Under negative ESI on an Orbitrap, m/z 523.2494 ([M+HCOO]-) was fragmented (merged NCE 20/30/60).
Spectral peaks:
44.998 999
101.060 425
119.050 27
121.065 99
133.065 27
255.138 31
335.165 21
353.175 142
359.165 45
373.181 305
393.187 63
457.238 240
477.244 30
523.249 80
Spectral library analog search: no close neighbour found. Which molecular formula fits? C27H36F2O5. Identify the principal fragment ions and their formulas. 457.238 C27H34FO5-; 101.060 C5H9O2-; 44.998 CHO2-. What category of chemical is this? Pregnane steroids. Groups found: ester, ketone, alcohol, steroid-type tetracycle. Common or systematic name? diflucortolone valerate. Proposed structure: CCCCC(=O)OCC(=O)C1C(C)CC2C3CC(F)C4=CC(=O)C=CC4(C)C3(F)C(O)CC21C.
